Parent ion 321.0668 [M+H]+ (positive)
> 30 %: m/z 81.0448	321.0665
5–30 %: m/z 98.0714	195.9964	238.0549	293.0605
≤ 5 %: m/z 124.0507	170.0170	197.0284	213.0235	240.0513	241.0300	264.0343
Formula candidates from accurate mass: C18H9FN2O3 (-0.6 ppm), C13H10ClFN6O (+2.1 ppm), C16H14FO4P (-5.8 ppm), C17H14ClFO3 (-6.3 ppm); 92 CHNOPSFCl formulas within 10 ppm
What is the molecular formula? C13H10ClFN6O
Best-matching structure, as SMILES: O=C(NCc1ncc[nH]1)c1cn(-c2cccc(Cl)c2F)nn1
Identify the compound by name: 1-(3-chloro-2-fluorophenyl)-N-[(1H-imidazol-2-yl)methyl]-1H-1,2,3-triazole-4-carboxamide
Instrument: Bruker timsTOF Pro 2
Energy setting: 20 eV
Collision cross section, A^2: 177.1
